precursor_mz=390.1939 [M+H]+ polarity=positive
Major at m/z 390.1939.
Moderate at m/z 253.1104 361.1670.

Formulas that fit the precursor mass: C19H24FN5O3 (+0.8 ppm), C21H28ClN3O2 (-1.0 ppm), C15H32FNO7S (-4.4 ppm); 37 CHNOPSFCl formulas within 5 ppm. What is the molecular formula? C21H28ClN3O2. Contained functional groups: amide, secondary amine, benzene ring, piperidine, piperazine, aryl chloride. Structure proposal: CC1CN(C(=O)C2CC23CCNCC3)CCN1C(=O)Cc1cccc(Cl)c1. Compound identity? 1-(4-{6-azaspiro[2.5]octane-1-carbonyl}-2-methylpiperazin-1-yl)-2-(3-chlorophenyl)ethan-1-one. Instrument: Orbitrap ID-X. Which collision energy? NCE 20.
